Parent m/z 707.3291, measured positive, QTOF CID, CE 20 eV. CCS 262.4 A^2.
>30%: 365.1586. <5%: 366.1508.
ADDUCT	[2M+Na]+
FORMULA	C18H22N4O3
